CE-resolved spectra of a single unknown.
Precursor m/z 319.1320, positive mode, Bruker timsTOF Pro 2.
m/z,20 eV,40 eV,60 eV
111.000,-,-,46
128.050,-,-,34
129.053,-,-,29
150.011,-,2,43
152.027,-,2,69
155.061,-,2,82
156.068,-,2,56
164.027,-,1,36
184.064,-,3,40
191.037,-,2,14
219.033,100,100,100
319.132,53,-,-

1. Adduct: [M+H]+
2. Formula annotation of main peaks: 219.033 C11H8ClN2O+; 191.037 C10H8ClN2+; 156.068 C10H8N2+; 155.061 C10H7N2+; 111.000 C6H4Cl+
3. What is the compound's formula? C16H19ClN4O
4. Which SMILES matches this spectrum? Cc1c(C(=O)N(C)C2CCNC2)cnn1-c1ccccc1Cl
5. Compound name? 1-(2-chlorophenyl)-N,5-dimethyl-N-(pyrrolidin-3-yl)-1H-pyrazole-4-carboxamide
